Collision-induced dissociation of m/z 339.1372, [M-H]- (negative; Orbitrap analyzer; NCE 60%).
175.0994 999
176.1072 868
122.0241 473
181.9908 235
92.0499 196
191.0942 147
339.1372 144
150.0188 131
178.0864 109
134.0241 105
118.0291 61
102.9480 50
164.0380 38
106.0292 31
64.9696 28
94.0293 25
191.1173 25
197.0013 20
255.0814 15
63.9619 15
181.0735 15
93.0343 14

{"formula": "C16H24N2O4S", "smiles": "CC(C)(C)C(=O)Nc1ccc(S(=O)(=O)NCC2CCCO2)cc1"}
